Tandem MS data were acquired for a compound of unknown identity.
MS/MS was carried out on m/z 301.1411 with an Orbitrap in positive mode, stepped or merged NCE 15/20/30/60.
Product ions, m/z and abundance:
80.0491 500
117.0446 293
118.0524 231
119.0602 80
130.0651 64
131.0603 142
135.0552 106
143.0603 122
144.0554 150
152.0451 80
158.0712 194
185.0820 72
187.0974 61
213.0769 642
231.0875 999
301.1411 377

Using [M+H]+, the arithmetic 301.1411 - 1.0073 gives 300.1338 Da for M.
Candidates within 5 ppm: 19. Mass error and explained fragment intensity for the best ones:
C14H16N6O2 +1.2 ppm, 100%
C10H21FN2O7 +1.8 ppm, 46%
C11H17FN6O3 -2.6 ppm, 40%
C9H17ClN10 +4.0 ppm, 55%
C12H21N4O3P -4.3 ppm, 40%
Final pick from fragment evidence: C14H16N6O2, at +1.2 ppm, RDBE 10.
Consistent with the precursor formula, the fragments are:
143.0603 C9H7N2+, loss of C5H10N4O2
130.0651 C9H8N+, loss of C5H9N5O2
80.0491 C5H6N+, loss of C9H11N5O2
These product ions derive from CC1=C(C(=O)OC(C)C)C(c2cccnc2)n2nnnc2N1, molecular formula C14H16N6O2.
